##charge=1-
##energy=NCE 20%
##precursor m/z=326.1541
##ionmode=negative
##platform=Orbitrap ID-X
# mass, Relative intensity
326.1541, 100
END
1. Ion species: [M-H]-
2. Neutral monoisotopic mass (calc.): 327.1617
3. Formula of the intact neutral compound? C15H25N3O3S
